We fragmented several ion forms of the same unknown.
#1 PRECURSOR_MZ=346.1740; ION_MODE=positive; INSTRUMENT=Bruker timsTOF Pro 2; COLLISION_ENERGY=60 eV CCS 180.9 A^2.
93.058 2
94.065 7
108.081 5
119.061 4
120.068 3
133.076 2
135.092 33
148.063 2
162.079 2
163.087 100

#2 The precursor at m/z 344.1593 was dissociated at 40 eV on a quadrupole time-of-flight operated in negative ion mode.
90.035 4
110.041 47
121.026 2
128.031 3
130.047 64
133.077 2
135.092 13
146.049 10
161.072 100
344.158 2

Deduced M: 345.1667 from 346.1740 as [M+H]+; 345.1666 from 344.1593 as [M-H]-.
What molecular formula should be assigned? C16H22F3N3O2
Q: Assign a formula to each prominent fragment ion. from the [M-H]- precursor, 161.072 C9H9N2O-, 146.049 C8H6N2O-, 135.092 C8H11N2-, 130.047 C6H6F2N-
Record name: 4-methoxy-4-(trifluoromethyl)-N-(2,4,6-trimethylpyridin-3-yl)piperidine-1-carboxamide
Predicted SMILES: COC1(C(F)(F)F)CCN(C(=O)Nc2c(C)cc(C)nc2C)CC1
